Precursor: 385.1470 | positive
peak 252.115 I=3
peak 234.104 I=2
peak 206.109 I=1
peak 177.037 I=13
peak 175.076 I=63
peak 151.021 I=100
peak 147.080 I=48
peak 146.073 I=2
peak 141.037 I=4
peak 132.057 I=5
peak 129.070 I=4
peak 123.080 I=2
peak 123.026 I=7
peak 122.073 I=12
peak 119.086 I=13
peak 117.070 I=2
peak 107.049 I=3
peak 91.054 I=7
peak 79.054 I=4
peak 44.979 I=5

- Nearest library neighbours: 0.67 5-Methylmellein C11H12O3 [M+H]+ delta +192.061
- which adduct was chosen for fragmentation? [M+H]+
- Which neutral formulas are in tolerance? C22H24O4S (+0.5 ppm), C25H21ClN2 (+1.0 ppm), C19H22F2O6 (+3.3 ppm); 63 CHNOPSFCl formulas within 5 ppm
- Anyone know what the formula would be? C22H24O4S
- Assigned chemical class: Phenylpropanoids and polyketides > Linear 1,3-diarylpropanoids > Chalcones and dihydrochalcones
- Assigned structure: CSc1ccc(C(=O)C=Cc2cc(C)c(OC(C)(C)C(=O)O)c(C)c2)cc1
- Compound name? Elafibranor
- Instrument: Orbitrap ID-X
- Energy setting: NCE 60
